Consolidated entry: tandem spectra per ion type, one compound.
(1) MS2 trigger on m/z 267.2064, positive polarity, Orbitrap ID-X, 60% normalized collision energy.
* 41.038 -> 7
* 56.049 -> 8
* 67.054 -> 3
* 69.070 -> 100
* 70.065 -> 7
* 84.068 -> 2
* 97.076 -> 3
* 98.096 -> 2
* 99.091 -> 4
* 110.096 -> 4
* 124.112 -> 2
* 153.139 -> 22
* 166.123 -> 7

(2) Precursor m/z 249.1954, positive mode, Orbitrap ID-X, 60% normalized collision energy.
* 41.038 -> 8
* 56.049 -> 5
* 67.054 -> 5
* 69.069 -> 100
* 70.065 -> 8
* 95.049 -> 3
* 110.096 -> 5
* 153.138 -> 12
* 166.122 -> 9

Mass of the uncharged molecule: 266.1991 from 267.2064 as [M+H]+, 266.1987 from 249.1954 as [M+H-H2O]+.
1. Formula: C15H26N2O2
2. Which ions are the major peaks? from the [M+H-H2O]+ precursor, 166.122 C10H16NO+, 153.138 C9H17N2+, 70.065 C4H8N+, 69.069 C5H9+, 41.038 C3H5+
3. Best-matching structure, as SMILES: C1CN(CC(O)C2CC2)CCN1C(=O)C1CCCC1
